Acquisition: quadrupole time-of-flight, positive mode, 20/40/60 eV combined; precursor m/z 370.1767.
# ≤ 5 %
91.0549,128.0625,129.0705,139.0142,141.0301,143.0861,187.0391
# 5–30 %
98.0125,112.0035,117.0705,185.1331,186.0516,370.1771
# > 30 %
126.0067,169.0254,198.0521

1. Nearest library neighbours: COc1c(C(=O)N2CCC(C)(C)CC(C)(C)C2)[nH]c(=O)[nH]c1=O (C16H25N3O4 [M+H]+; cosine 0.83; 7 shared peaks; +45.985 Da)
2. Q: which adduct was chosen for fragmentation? [M+H]+
3. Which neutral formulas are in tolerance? C20H23N3O4 (+1.5 ppm), C13H20F5N7 (-1.7 ppm), C17H24F5NO2 (-8.9 ppm), C23H25ClFN (+9.4 ppm); 67 CHNOPSFCl formulas within 10 ppm
4. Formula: C20H23N3O4
5. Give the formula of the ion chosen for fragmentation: C20H24N3O4+
6. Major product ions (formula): 198.0521 C7H8N3O4+, 169.0254 C6H5N2O4+, 126.0067 C4H2N2O3+, 117.0705 C9H9+, 98.0125 C3H2N2O2+
7. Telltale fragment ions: 91.0549 = benzyl/tropylium
8. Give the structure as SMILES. c1(OC)c(C(=O)N2CC3(CCCCC3)C2c2ccccc2)[nH]c(=O)[nH]c1=O
